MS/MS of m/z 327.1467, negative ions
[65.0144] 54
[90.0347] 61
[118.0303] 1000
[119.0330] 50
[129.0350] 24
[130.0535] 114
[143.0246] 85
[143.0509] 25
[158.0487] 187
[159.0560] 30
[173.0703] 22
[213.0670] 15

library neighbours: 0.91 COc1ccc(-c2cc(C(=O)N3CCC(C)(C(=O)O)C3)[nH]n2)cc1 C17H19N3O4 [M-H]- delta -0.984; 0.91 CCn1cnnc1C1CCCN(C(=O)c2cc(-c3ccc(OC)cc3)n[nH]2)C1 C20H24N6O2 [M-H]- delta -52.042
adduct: [M-H]-
candidate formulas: C17H20N4O3 (+1.3 ppm), C11H26Cl2N6O (-1.6 ppm), C15H19F3N4O (+8.8 ppm), C14H24N4O3S (-8.9 ppm); 44 CHNOPSFCl formulas within 10 ppm
formula: C17H20N4O3
fragments: 159.0560 C9H7N2O-; 158.0487 C9H6N2O-; 130.0535 C8H6N2-; 118.0303 C7H4NO-; 90.0347 C6H4N-; 65.0144 C3HN2-
smiles: COc1cccc(-c2cc(C(=O)N3CCC(C(N)=O)CC3)[nH]n2)c1
instrument: Bruker timsTOF Pro 2
collision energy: 60 eV
ccs: 185.0
